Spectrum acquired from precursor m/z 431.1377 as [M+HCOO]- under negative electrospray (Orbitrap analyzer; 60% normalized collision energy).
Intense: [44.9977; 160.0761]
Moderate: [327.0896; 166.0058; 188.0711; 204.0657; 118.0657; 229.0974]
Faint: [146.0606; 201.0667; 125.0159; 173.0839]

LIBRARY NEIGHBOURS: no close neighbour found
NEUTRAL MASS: 386.1397
FORMULA: C21H23ClN2O3
FRAGMENTS: 327.0896 C18H16ClN2O2-, 204.0657 C11H10NO3-, 188.0711 C11H10NO2-, 166.0058 C8H5ClNO-, 160.0761 C10H10NO-
GROUPS: amide; lactam; alcohol; benzene ring; aryl chloride
SMILES: O=C1CCCc2cc(C(=O)N(CCCO)Cc3cccc(Cl)c3)ccc2N1
NAME: N-[(3-chlorophenyl)methyl]-N-(3-hydroxypropyl)-2-oxo-2,3,4,5-tetrahydro-1H-1-benzazepine-7-carboxamide
